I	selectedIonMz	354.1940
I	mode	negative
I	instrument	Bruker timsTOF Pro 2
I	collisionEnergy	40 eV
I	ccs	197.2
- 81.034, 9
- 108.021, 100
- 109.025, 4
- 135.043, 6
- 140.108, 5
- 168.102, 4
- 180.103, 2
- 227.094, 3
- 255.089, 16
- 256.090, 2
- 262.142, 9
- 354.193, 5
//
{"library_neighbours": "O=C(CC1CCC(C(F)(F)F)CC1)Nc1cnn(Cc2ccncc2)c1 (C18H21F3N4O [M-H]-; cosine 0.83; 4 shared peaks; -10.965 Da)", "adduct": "[M-H]-", "formula": "C19H25N5O2", "smiles": "CCC(CC)N1CC(C(=O)Nc2cnn(Cc3ccccn3)c2)CC1=O"}
